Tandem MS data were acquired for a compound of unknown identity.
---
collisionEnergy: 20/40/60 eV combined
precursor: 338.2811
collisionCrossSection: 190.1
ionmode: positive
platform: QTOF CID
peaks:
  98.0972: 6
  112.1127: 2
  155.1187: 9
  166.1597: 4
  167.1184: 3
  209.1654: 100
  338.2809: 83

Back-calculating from [M+H]+, 338.2811 - 1.0073 yields a neutral mass of 337.2738 Da.
10 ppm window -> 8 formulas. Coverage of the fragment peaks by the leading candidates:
C12H35N9S +0.6 ppm, 7%
C19H35N3O2 +2.7 ppm, 100%
C24H35N -9.3 ppm, 10%
The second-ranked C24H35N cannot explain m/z 209.1654, whereas C19H35N3O2 assigns it as C12H21N2O+.
Final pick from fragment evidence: C19H35N3O2, at +2.7 ppm, RDBE 4.
Candidate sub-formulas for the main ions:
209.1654 C12H21N2O+, loss of C7H15NO
166.1597 C11H20N+, loss of C8H16N2O2
155.1187 C8H15N2O+, loss of C11H21NO
98.0972 C6H12N+, loss of C13H24N2O2
Fragment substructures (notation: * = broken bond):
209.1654 *C(=O)NC(C)C1CCCN(C2CCC2)C1
166.1597 *C(C)C1CCCN(C2CCC2)C1
155.1187 *C(=O)NC(C)C1CCCN(*)C1
Best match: C1CCC1N1CCCC(C(C)NC(=O)N2CCOC(C)(CC)C2)C1 [C19H35N3O2]
